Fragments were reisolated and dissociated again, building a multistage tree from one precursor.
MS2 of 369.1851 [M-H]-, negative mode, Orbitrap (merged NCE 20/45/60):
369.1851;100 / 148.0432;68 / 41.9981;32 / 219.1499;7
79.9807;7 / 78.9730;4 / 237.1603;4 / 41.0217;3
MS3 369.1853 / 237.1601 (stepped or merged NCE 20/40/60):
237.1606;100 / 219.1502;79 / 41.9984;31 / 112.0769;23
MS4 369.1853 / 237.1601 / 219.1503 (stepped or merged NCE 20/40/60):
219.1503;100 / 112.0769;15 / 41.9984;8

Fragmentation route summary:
C18H29N2O4S-, minus C5H8O2S gives C13H21N2O2-, minus H2O gives C13H19N2O-
1. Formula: C18H30N2O4S
2. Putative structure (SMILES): O=C(NC1CCC(C(=O)NS(=O)(=O)CC2CCC2)CC1)C1CCCC1
